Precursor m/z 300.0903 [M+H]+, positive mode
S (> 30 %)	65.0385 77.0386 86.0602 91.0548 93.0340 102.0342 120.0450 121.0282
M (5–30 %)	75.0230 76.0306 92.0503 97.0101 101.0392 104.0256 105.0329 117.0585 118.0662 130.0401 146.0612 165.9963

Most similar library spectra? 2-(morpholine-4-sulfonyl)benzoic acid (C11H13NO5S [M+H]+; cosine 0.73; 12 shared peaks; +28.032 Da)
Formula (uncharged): C13H17NO5S
Elucidated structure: CCC1COCCN1S(=O)(=O)c1ccccc1C(=O)O
MS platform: Bruker timsTOF Pro 2
Which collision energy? 60 eV
Collision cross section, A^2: 156.9
